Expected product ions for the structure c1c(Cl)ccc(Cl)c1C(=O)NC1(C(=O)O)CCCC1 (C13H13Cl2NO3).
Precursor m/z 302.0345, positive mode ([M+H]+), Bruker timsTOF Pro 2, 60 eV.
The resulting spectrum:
74.015 ... 3
108.984 ... 37
144.961 ... 100
172.961 ... 66
